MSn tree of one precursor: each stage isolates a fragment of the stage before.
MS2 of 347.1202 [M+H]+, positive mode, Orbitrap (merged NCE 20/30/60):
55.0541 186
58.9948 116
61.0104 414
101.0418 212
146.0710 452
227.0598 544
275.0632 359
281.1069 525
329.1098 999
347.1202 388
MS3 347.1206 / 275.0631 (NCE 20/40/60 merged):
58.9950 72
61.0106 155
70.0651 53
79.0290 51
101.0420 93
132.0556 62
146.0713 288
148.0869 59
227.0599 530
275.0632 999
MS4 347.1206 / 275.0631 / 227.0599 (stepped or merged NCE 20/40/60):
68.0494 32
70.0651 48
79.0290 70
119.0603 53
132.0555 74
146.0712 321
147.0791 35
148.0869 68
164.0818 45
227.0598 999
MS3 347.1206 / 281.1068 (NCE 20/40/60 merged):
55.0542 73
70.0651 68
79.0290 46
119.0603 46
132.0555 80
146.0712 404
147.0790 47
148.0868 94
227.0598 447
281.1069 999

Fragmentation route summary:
C13H23N4O3S2+, minus C4H8O gives C9H15N4O2S2+, minus CH4S gives C8H11N4O2S+
C13H23N4O3S2+, minus CH6OS gives C12H17N4O2S+
- Formula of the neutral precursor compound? C13H22N4O3S2
- Name: N-(cyclopropylmethyl)-6-{[2-hydroxy-2-methyl-3-(methylsulfanyl)propyl]amino}pyridazine-3-sulfonamide
- Can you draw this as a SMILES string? CSCC(C)(O)CNc1ccc(S(=O)(=O)NCC2CC2)nn1
